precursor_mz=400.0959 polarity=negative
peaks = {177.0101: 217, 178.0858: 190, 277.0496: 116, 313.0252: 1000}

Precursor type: [M-H]-. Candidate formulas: C21H20ClNO5 (+0.4 ppm), C22H15F4NO2 (-1.8 ppm), C15H21ClN5O4P (+3.0 ppm); 91 CHNOPSFCl formulas within 5 ppm. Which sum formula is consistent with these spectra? C21H20ClNO5. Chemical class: Flavonoids / Flavones. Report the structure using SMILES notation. CN1CCC(c2c(O)cc(O)c3c(=O)cc(-c4ccccc4Cl)oc23)C1CO. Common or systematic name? riviciclib. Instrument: Orbitrap ID-X. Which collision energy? NCE 60%.
